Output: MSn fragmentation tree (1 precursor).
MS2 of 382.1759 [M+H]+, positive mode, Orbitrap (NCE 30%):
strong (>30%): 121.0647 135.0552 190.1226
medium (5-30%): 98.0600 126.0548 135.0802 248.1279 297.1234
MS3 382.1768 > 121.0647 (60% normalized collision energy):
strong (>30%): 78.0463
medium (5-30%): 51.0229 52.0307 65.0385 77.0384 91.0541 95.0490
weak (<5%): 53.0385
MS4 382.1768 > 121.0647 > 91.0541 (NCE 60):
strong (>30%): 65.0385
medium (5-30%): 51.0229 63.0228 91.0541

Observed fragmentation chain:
C21H24N3O4+ -(C13H15N3O3)-> C8H9O+ -(CH2O)-> C7H7+
1. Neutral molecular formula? C21H23N3O4
2. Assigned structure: COc1ccc(C2C(C(=O)NCc3ccncc3)OCC(=O)N2C2CC2)cc1
